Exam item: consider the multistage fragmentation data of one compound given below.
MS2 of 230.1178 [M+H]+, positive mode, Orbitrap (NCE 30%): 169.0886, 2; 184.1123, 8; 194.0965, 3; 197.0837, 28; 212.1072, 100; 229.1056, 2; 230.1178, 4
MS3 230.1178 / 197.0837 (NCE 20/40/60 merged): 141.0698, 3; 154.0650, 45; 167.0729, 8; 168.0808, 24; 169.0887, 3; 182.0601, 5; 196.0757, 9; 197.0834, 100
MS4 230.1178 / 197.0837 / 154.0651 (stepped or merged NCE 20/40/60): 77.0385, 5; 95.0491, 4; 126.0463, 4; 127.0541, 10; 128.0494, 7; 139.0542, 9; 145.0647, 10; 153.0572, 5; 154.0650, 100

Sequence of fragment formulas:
C14H16NO2+, minus CH5O gives C13H11NO+, minus C2H3O gives C11H8N+
- Formula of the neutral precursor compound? C14H15NO2
- 2D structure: Cc1ccc(-n2c(C)ccc2C)c(C(=O)O)c1
